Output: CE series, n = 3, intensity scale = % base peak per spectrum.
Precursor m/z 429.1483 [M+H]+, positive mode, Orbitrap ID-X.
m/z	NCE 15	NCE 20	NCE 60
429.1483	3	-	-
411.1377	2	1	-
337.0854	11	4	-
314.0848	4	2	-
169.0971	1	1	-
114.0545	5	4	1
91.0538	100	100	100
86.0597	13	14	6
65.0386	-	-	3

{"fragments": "337.0854 C15H17N2O5S+; 91.0538 C7H7+; 86.0597 C4H8NO+", "formula": "C22H24N2O5S", "smiles": "CCN1C(C(=O)N2CCOCC2)=C(OCc2ccccc2)c2ccccc2S1(=O)=O"}
